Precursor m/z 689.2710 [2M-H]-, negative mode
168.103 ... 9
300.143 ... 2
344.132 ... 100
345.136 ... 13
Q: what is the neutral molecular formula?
C19H23NO3S
Give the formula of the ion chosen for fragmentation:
C38H45N2O6S2-
Give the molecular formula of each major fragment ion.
344.132 C19H22NO3S-, 168.103 C9H14NO2-
What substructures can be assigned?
carboxylic acid, amide, thioether, benzene ring, piperidine
Connectivity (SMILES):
O=C(O)C1CCN(C(=O)C2CCSc3ccccc32)C2CCCC12
Instrument:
Bruker timsTOF Pro 2
CE:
40 eV
CCS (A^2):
260.5
